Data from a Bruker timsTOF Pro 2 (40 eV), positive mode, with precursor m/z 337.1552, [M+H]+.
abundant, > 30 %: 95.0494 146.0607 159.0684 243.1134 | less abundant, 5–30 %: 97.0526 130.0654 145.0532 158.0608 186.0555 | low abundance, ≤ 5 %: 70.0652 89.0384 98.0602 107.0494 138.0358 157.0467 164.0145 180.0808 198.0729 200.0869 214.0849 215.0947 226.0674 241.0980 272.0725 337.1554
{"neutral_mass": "336.1474", "precursor_ion": "C20H21N2O3+", "fragments": "159.0684 C10H9NO+, 146.0607 C9H8NO+, 95.0494 C6H7O+", "formula": "C20H20N2O3", "rdbe": "12", "groups": "amide, benzene ring, pyridine, furan", "smiles": "Cc1ccc(CN(C(=O)Cn2ccc(=O)c3ccccc32)C2CC2)o1"}
